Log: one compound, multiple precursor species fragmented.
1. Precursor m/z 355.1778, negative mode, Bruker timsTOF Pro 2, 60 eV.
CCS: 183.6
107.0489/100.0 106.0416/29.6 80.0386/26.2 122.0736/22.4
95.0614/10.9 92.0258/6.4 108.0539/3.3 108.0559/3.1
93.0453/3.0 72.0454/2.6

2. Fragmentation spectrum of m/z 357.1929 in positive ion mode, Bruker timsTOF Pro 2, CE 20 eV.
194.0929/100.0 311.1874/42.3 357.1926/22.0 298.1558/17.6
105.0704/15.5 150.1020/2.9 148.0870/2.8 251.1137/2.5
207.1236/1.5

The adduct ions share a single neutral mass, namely 356.1851 from 355.1778 as [M-H]-; 356.1856 from 357.1929 as [M+H]+.
Identify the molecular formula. C19H24N4O3. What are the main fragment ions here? from the [M-H]- precursor, 122.0736 C6H8N3-, 106.0416 C5H4N3-, 93.0453 C5H5N2-, 92.0258 C4H2N3-, 80.0386 C4H4N2-. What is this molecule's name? 1-(1-methyl-1H-pyrazol-4-yl)-5-{methyl[(2-methylphenyl)methyl]carbamoyl}pyrrolidine-2-carboxylic acid. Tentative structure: Cc1ccccc1CN(C)C(=O)C1CCC(C(=O)O)N1c1cnn(C)c1.
